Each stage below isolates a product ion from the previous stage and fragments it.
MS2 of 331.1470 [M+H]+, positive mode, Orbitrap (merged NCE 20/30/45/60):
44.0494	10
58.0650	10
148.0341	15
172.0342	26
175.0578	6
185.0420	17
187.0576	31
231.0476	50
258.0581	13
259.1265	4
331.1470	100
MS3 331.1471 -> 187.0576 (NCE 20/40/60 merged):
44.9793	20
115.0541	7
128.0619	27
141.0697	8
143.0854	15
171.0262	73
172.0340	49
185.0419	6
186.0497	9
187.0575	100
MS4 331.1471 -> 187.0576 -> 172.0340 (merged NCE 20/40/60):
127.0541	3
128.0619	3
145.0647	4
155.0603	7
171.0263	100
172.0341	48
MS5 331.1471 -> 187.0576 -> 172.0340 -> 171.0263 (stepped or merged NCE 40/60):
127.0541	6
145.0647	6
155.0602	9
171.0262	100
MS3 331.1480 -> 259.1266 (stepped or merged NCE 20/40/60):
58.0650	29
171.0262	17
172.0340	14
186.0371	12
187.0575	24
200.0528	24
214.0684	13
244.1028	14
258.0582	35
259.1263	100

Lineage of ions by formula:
C18H23N2O2S+ -(C6H12N2O2)-> C12H11S+ -(CH3)-> C11H8S+ -(H)-> C11H7S+
C18H23N2O2S+ -(C3H4O2)-> C15H19N2S+
Which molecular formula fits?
C18H22N2O2S
What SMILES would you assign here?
CCOC(=O)C(C#N)(CCN(C)C)c1csc2ccc(C)cc12
